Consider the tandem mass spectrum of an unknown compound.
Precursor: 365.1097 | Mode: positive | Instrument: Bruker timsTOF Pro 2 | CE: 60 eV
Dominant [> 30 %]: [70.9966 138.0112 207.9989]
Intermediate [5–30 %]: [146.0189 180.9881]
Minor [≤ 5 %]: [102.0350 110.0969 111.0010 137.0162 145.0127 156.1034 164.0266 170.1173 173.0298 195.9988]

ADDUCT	[M+H]+
FRAGMENTS	207.9989 C10H7ClNS+; 173.0298 C10H7NS+; 111.0010 C4H3N2S+
FORMULA	C18H21ClN2O2S
RDBE	9
SMILES	CC1CCC(C(=O)O)C(C)N1Cc1csc(-c2ccc(Cl)cc2)n1
